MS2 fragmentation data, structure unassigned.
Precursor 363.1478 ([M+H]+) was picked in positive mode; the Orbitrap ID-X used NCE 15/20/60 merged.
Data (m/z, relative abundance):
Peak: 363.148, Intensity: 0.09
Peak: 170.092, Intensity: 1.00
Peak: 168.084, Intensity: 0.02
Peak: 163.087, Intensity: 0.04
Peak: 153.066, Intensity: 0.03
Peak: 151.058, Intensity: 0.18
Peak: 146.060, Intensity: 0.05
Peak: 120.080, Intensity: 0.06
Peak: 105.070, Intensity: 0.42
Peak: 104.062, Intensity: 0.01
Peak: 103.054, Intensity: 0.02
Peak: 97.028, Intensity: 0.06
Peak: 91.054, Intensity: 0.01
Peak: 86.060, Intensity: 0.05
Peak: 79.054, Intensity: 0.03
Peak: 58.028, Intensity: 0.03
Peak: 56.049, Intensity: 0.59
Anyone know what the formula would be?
C17H22N4O3S
Propose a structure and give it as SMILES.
CSCc1cccc(CNC(=O)NC2CCOC2c2nc(C)no2)c1
